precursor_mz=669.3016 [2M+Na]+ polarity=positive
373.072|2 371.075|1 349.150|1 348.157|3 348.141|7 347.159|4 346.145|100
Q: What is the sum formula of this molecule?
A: C17H25NO3S
Q: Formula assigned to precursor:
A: C34H50N2NaO6S2+
Q: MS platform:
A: Bruker timsTOF Pro 2
Q: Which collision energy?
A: 20 eV
Q: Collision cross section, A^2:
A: 254.1
